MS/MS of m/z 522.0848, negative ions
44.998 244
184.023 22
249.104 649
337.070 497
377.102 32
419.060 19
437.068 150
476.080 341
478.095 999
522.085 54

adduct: [M+HCOO]-
formula: C21H15F4N5O2S
fragments: 478.095 C21H16F4N5O2S-, 476.080 C21H14F4N5O2S-
rdbe: 15
class: Imidazolidines
smiles: C1(=O)N(c2cnc(C#N)c(C(F)(F)F)c2)C(=S)N(c2ccc(C(=O)NC)c(F)c2)C12CCC2
name: apalutamide
instrument: Orbitrap ID-X
collision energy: NCE 15%
